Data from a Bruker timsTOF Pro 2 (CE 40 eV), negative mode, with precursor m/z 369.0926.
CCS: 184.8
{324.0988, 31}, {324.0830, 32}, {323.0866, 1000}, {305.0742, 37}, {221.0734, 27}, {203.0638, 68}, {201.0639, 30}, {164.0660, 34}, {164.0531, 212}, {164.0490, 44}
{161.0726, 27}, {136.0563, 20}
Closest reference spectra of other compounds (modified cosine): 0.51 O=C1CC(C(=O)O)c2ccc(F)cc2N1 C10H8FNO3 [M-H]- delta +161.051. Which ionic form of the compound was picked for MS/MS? [M+HCOO]-. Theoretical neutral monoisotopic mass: 324.0944. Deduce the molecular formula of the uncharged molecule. C15H17FN2O3S. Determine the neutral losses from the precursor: CH2O2 (formic acid from the adduct) to 323.0866. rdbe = 8. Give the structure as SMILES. O=C1CCc2cc(C(=O)NCC3(O)CCSC3)c(F)cc2N1.
